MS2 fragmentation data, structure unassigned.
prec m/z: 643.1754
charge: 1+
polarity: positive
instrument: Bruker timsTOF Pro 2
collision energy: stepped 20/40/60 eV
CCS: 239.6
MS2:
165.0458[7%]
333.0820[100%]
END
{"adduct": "[2M+Na]+", "precursor_ion": "C26H36N8NaO2S4+", "formula": "C13H18N4OS2", "groups": "urea, thiazole", "smiles": "c1sc(C)nc1C(C)NC(=O)N(C)Cc1csc(C)n1"}
